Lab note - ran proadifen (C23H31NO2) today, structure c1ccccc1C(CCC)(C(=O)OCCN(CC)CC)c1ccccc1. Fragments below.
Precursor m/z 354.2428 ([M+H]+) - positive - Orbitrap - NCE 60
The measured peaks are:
44.049;5.0 "C2H6N+" | 72.080;8.2 "C4H10N+" | 73.028;2.3 "C3H5O2+" | 91.054;100.0 | 100.112;17.4 "C6H14N+" | 105.033;6.9 | 105.070;65.0 | 131.085;13.7 "C10H11+" | 149.060;6.0 | 152.062;2.7 | 165.070;3.7 "C13H9+" | 167.086;62.8 "C13H11+"
